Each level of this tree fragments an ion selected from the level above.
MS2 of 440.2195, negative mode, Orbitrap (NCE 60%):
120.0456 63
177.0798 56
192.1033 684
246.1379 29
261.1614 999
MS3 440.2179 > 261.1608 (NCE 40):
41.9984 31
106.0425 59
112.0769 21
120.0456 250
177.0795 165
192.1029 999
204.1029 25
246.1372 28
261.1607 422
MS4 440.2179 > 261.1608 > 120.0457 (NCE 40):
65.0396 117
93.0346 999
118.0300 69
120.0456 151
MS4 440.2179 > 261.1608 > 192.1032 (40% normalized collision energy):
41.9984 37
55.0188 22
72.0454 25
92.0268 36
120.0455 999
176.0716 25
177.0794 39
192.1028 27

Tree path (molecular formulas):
C24H30N3O5- -(C9H9NO3)-> C15H21N2O2- -(C8H15NO)-> C7H6NO-
C24H30N3O5- -(C9H9NO3)-> C15H21N2O2- -(C4H7N)-> C11H14NO2-
{"adduct": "[M-H]-", "formula": "C24H31N3O5", "smiles": "COc1cccc(CNC(=O)C2(C)CCCN(C(=O)Nc3cc(OC)cc(OC)c3)C2)c1", "name": "N1-(3,5-DIMETHOXYPHENYL)-N3-[(3-METHOXYPHENYL)METHYL]-3-METHYLPIPERIDINE-1,3-DICARBOXAMIDE"}
